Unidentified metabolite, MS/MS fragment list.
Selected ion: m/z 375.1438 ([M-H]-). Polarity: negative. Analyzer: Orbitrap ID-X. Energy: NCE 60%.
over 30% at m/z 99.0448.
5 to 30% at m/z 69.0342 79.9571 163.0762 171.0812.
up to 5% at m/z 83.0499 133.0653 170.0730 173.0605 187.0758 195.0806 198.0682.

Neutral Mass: 376.1522
Precursor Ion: C20H23O7-
Fragments: 195.0806 C14H11O-, 187.0758 C12H11O2-, 171.0812 C12H11O-, 99.0448 C5H7O2-, 83.0499 C5H7O-, 69.0342 C4H5O-
Formula: C20H24O7
Rdbe: 9
Class: Fatty acid esters
Groups: ester, lactone, ketone, alcohol, epoxide
Smiles: C1(O)C(OC(=O)C(C)=CC)C(=C)C(=O)CC2OC2(C)CC2OC(=O)C(=C)C21
